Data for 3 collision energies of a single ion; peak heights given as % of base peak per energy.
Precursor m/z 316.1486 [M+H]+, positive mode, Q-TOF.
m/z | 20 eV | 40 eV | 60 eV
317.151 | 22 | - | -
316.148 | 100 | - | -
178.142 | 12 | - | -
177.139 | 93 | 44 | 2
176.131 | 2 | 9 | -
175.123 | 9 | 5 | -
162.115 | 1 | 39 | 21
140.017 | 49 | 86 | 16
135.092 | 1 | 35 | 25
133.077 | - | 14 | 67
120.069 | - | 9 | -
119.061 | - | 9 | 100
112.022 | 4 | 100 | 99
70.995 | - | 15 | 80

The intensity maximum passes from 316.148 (C17H22N3OS+) at low energy to 119.061 (C7H7N2+) at high energy.
1. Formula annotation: C17H21N3OS
2. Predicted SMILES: Cc1nc(CC(=O)N2CC(C)CN(C)c3ccccc32)cs1
